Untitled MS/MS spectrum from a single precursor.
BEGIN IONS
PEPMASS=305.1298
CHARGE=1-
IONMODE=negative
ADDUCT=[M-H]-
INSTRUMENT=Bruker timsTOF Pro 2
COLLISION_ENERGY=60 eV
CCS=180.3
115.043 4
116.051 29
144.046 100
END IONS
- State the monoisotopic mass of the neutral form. 306.1368
- PRECURSOR_FORMULA: C19H17N2O2-
- Assign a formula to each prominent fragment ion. 144.046 C9H6NO-, 116.051 C8H6N-, 115.043 C8H5N-
- Which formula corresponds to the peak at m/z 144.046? C9H6NO-
- Which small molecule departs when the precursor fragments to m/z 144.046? C10H11NO
- Proposed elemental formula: C19H18N2O2
- Number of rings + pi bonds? 12
- Detected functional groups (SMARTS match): amide, benzene ring, pyridine
- Annotated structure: CC(CNC(=O)c1cc2ccccc2c(=O)[nH]1)c1ccccc1
